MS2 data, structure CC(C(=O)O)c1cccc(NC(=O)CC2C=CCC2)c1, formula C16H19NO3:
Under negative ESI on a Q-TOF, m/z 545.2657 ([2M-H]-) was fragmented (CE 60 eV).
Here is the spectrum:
120.0815 100
228.1399 68
226.1235 14
107.0504 9
118.0660 4
Collision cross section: 227.9
